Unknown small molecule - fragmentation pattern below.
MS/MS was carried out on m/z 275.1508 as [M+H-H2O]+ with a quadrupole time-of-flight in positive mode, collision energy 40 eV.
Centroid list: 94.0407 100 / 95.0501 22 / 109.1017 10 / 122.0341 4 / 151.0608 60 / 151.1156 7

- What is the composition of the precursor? C14H19N4O2+
- Which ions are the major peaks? 151.0608 C6H7N4O+, 122.0341 C5H4N3O+, 109.1017 C8H13+, 95.0501 C6H7O+, 94.0407 C4H4N3+
- What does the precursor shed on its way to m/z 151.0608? C8H12O
- Formula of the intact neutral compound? C14H20N4O3
- Putative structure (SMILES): Nc1nccnc1C(=O)NCC(C(=O)O)C1CCCCC1
